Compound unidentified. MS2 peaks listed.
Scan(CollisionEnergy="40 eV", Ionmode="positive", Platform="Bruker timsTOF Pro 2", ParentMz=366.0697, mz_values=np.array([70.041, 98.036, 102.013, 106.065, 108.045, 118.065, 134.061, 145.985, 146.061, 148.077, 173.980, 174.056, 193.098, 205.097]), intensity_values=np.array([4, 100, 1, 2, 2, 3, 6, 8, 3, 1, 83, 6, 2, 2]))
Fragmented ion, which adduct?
[M+H]+
Mass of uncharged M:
365.0616
Best-matching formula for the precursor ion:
C14H16N5O3S2+
What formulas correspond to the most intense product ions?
174.056 C10H8NO2+; 173.980 C4H4N3OS2+; 145.985 C3H4N3S2+; 134.061 C8H8NO+
The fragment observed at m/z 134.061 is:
C8H8NO+
Proposed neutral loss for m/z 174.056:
C4H8N4OS2
Determine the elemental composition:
C14H15N5O3S2
Total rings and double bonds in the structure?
10
Substructure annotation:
amide; aniline nitrogen; thioether; benzene ring
What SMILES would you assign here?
CNC(=O)C1CN(C(=O)CSc2nnc(N)s2)c2ccccc2O1
Any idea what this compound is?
4-{2-[(5-amino-1,3,4-thiadiazol-2-yl)sulfanyl]acetyl}-N-methyl-3,4-dihydro-2H-1,4-benzoxazine-2-carboxamide
